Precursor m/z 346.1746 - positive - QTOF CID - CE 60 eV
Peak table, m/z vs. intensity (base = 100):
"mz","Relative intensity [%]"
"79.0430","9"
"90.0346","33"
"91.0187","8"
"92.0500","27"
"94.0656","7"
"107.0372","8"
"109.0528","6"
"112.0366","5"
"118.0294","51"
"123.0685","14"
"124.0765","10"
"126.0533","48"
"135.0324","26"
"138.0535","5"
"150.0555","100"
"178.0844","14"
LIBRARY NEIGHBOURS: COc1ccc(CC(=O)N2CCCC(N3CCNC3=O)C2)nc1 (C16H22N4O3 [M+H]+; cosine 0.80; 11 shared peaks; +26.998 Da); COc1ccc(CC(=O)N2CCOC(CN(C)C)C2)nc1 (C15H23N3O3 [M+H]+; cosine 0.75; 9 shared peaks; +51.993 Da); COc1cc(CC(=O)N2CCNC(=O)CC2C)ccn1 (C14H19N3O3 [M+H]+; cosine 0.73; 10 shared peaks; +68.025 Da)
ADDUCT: [M+H]+
FORMULA: C16H22F3N3O2
SMILES: COc1ccc(CC(=O)NCC2CCCN(CC(F)(F)F)C2)nc1
